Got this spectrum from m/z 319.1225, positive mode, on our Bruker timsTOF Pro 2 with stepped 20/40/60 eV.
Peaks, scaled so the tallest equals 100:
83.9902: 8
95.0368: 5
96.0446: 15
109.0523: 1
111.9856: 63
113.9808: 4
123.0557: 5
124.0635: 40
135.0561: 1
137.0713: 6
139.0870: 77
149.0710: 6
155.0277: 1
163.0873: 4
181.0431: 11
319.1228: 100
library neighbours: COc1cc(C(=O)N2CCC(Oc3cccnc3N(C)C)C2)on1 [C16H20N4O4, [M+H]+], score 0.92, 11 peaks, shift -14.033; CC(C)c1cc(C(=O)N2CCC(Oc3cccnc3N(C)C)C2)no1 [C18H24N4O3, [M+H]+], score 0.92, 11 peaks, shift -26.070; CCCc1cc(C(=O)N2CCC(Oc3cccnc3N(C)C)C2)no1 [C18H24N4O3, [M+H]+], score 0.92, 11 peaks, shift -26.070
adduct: [M+H]+
formula: C15H18N4O2S
fragments: 181.0431 C8H9N2OS+; 149.0710 C8H9N2O+; 139.0870 C7H11N2O+; 137.0713 C7H9N2O+; 124.0635 C6H8N2O+; 111.9856 C4H2NOS+; 96.0446 C5H6NO+; 83.9902 C3H2NS+
groups: amide; pyridine; pyrrolidine; thiazole
smiles: CN(C)c1ncccc1OC1CCN(C(=O)c2cscn2)C1
